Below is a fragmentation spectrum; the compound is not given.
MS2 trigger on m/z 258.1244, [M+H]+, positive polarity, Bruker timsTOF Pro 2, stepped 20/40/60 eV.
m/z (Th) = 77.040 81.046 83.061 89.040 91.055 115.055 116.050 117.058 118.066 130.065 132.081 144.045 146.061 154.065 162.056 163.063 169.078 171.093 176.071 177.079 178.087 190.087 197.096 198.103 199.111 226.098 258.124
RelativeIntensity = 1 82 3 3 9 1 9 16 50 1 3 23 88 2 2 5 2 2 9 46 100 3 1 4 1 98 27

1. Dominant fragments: 226.098 C13H12N3O+, 178.087 C10H12NO2+, 177.079 C10H11NO2+, 146.061 C9H8NO+, 144.045 C9H6NO+, 118.066 C8H8N+, 117.058 C8H7N+, 81.046 C4H5N2+
2. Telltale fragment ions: 91.055 = benzyl/tropylium
3. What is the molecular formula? C14H15N3O2
4. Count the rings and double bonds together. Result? 9
5. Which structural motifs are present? ester, methoxy, aniline nitrogen, benzene ring, pyrazole
6. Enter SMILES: c1(C(=O)OC)ccc2c(c1)CCN2Cc1cc[nH]n1
